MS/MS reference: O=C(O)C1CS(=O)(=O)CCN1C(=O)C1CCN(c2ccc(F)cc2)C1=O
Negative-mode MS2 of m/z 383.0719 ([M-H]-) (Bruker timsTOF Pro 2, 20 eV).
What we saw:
134.028 63 / 178.018 10 / 178.067 100 / 247.089 77 / 339.082 31
